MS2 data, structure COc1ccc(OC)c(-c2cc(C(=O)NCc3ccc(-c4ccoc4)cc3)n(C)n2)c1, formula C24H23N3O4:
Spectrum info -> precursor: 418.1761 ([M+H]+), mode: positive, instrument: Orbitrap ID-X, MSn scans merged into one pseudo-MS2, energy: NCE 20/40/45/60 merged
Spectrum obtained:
77.0384 <7>(C6H5+) 78.0463 <11>(C6H6+) 102.0463 <17> 128.0619 <63>(C10H8+) 129.0697 <7>(C10H9+) 145.0647 <6>(C10H9O+) 155.0602 <8>(C10H7N2+) 157.0646 <100>(C11H9O+) 161.0708 <6> 189.0657 <31> 219.1127 <12>(C12H15N2O2+) 418.1757 <40>(C24H24N3O4+)
